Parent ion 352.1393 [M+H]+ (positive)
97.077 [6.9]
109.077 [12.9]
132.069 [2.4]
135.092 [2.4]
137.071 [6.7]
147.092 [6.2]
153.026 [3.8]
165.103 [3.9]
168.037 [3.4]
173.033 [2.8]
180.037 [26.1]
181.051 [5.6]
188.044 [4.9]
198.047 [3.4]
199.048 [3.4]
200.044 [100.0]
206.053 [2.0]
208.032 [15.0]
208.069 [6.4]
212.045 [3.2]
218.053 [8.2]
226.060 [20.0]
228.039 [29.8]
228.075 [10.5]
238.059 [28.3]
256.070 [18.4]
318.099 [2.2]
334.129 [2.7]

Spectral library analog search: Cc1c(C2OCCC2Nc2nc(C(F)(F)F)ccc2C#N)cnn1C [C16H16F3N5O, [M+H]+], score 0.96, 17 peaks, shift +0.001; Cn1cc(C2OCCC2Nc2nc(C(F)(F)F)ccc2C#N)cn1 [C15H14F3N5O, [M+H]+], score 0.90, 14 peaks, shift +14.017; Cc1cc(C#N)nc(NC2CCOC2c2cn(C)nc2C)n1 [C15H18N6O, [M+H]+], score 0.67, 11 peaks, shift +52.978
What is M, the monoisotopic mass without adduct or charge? 351.1307
Which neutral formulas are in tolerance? C13H26ClN5S2 (+0.6 ppm), C16H19F2N5S (-2.6 ppm), C14H22FNO8 (-2.6 ppm), C16H16F3N5O (+3.8 ppm), C13H25N3O4S2 (+9.6 ppm); 64 CHNOPSFCl formulas within 10 ppm
From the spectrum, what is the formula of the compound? C16H16F3N5O
Annotated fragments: 238.059 C11H7F3N3+, 228.039 C9H5F3N3O+, 226.060 C10H7F3N3+, 200.044 C8H5F3N3+, 180.037 C8H4F2N3+
Give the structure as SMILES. Cc1nn(C)cc1C1OCCC1Nc1nc(C(F)(F)F)ccc1C#N
Compound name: 2-{[(2R,3S)-2-(1,3-dimethyl-1H-pyrazol-4-yl)oxolan-3-yl]amino}-6-(trifluoromethyl)pyridine-3-carbonitrile
MS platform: Bruker timsTOF Pro 2
CE: 40 eV
CCS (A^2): 176.0
